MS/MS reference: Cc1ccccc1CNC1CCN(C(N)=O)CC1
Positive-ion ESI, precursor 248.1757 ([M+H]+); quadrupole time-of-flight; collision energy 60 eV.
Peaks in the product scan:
intense, 30-100%	77.039; 79.055; 103.055; 105.070
